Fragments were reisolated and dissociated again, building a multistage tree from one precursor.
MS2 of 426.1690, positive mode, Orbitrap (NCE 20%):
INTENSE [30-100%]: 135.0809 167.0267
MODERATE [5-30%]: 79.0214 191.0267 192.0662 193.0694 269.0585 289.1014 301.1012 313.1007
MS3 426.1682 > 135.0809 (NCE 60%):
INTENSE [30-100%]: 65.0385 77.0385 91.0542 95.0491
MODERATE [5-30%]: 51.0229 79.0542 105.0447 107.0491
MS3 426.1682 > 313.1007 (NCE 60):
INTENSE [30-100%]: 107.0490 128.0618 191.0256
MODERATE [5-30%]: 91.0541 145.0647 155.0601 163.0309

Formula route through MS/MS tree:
C21H29ClNO6+ -(C12H18ClNO5)-> C9H11O+
C21H29ClNO6+ -(C2H11NO4)-> C19H18ClO2+
- Precursor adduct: [M+NH4]+
- Assigned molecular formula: C21H25ClO6
- Structure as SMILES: CCOc1ccc(Cc2cc(C3OC(CO)C(O)C(O)C3O)ccc2Cl)cc1
- Best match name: Dapagliflozin
